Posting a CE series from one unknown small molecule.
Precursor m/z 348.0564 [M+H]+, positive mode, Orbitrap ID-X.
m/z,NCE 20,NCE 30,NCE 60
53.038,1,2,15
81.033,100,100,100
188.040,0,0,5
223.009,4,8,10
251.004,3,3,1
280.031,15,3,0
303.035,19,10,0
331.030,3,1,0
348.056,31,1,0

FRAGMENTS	280.031 C12H11ClN3OS+, 223.009 C10H8ClN2S+, 81.033 C5H5O+, 53.038 C4H5+
FORMULA	C16H14ClN3O2S
SMILES	o1cccc1CNC(=O)Cc1csc(Nc2cccc(Cl)c2)n1
